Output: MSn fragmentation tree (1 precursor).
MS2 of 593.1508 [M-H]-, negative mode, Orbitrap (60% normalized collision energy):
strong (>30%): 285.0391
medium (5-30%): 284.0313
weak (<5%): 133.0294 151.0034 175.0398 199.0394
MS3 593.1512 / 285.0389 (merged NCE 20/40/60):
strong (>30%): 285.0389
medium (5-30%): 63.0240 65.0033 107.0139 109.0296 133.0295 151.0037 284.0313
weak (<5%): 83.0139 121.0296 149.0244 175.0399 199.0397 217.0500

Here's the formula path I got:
C27H29O15-, minus C12H20O9 gives C15H9O6-
- Which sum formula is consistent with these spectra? C27H30O15
- What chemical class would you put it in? Phenylpropanoids and polyketides > Flavonoids > Flavonoid glycosides
- Anyone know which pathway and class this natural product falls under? Shikimates and Phenylpropanoids; Flavonoids; Flavones
- Structure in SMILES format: CC1OC(OCC2OC(Oc3cc(O)c4c(=O)cc(-c5ccc(O)c(O)c5)oc4c3)C(O)C(O)C2O)C(O)C(O)C1O
- Which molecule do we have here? Luteolin 7-rutinoside
- Which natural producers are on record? Mentha x piperita, Cynara cardunculus, Trachycarpus wagnerianus, Trachycarpus fortunei and others
